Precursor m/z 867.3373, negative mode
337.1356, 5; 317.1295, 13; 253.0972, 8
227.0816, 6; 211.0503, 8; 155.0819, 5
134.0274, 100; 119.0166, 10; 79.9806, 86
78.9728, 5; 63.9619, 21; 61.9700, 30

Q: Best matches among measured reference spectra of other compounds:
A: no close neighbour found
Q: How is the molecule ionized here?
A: [M-H]-
Q: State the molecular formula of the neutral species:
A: C40H52F4N6O9S
Q: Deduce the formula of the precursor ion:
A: C40H51F4N6O9S-
Q: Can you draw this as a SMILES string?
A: O=C1C(C(C)(C)C)NC(=O)OC2CC2CCCCC(F)(F)c2nc3ccc(OC)cc3nc2OC2CN1C(C(=O)NC1(C(=O)NS(=O)(=O)C3(C)CC3)CC1C(F)F)C2CC
Q: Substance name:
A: Voxilaprevir
Q: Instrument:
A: Orbitrap ID-X
Q: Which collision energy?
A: 60% (normalized)
